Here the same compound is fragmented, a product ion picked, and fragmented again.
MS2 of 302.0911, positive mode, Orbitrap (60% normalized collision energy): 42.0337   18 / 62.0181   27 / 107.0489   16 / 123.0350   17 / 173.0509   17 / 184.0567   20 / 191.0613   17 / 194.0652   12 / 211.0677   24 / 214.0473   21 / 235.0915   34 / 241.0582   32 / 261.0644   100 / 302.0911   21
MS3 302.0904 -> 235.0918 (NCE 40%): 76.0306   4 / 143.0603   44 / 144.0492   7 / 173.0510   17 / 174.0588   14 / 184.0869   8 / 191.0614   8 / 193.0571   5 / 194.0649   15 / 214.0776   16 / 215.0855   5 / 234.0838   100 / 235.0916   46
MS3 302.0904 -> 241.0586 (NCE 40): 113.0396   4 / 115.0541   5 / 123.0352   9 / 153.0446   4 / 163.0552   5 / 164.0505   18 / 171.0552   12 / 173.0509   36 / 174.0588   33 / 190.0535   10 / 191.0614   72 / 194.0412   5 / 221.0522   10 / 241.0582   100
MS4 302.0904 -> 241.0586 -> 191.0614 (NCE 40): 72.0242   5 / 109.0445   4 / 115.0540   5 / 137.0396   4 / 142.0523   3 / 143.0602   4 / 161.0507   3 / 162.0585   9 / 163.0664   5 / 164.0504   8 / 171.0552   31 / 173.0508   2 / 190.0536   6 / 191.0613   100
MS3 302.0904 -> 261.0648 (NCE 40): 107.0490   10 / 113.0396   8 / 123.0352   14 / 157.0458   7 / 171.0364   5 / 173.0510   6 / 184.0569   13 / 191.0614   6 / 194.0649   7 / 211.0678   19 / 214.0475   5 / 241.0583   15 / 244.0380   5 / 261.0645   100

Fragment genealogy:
C13H12F4N3O+ -(CHF2O)-> C12H11F2N3+
C13H12F4N3O+ -(C2H4FN)-> C11H8F3N2O+ -(CF2)-> C10H8FN2O+
C13H12F4N3O+ -(C2H3N)-> C11H9F4N2O+
1. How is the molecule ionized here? [M+H]+
2. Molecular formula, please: C13H11F4N3O
3. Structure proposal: Cc1nc(Nc2ccc(OC(F)F)cc2)cc(C(F)F)n1
